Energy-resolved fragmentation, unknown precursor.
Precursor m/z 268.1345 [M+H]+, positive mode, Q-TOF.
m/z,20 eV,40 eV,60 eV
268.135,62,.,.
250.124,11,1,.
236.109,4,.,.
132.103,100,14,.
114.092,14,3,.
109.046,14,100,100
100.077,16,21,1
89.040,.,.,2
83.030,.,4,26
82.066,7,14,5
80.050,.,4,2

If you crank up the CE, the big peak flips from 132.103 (C6H14NO2+) to 109.046 (C7H6F+).
Formula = C14H18FNO3
Smiles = COC1CC(CO)N(C(=O)Cc2ccccc2F)C1
